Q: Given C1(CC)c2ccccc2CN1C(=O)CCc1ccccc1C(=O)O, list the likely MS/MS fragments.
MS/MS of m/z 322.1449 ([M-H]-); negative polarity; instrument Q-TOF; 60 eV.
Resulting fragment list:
144.0816;999, 103.0546;263, 116.0503;228, 144.0458;205, 131.0502;97, 91.0555;75, 148.0775;64, 115.0545;64, 129.0348;54, 77.0398;27, 128.0518;26, 142.0663;26, 117.0697;20
